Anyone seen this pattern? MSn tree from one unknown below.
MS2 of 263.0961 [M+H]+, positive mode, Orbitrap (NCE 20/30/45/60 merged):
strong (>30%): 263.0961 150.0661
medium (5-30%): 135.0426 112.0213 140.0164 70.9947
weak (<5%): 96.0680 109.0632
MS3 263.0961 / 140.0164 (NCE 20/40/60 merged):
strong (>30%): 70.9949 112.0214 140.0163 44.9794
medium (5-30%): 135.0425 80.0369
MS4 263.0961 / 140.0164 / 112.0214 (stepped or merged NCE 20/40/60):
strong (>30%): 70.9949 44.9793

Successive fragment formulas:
C12H15N4OS+, minus C6H9N3 gives C6H6NOS+, minus CO gives C5H6NS+
Formula: C12H14N4OS
Smiles: CNc1ccc(NC(=O)c2sc(C)nc2C)cn1
